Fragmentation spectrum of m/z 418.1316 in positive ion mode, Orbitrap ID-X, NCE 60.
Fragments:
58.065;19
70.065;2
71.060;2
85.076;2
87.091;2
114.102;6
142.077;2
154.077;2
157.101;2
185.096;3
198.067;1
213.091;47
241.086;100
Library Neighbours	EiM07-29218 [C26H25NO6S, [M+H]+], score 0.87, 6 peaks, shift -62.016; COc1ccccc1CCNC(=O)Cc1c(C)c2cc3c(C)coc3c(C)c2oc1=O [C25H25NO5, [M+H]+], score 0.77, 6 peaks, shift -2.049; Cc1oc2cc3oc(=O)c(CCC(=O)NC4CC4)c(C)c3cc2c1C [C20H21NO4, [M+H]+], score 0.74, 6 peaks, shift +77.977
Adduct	[M+H]+
Formula	C21H23NO6S
Fragments	241.086 C15H13O3+; 213.091 C14H13O2+; 58.065 C3H8N+
Smiles	Cc1coc2c1c(C)cc1oc(=O)c(CC(=O)NC3(C)CCS(=O)(=O)C3)c(C)c12
Name	N-(3-methyl-1,1-dioxidotetrahydro-3-thienyl)-2-(3,4,9-trimethyl-7-oxo-7H-furo[2,3-f]chromen-8-yl)acetamide
